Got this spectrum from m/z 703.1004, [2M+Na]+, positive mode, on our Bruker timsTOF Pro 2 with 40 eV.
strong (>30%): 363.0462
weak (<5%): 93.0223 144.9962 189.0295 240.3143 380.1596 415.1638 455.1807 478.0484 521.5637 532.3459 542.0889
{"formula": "C14H16N2O4S2", "groups": "amide, sulfonamide, furan, thiophene", "smiles": "CNS(=O)(=O)c1cc(C(=O)N(Cc2ccsc2)C2CC2)co1"}
